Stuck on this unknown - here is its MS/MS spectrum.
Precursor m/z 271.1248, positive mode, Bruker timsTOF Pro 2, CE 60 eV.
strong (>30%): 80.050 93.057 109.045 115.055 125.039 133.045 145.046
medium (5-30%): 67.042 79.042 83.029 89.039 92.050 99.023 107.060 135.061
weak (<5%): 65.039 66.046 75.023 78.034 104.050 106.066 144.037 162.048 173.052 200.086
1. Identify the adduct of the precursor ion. [M+H]+
2. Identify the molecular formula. C16H15FN2O
3. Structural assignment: O=C(NCc1ccncc1)C1CC1c1ccccc1F
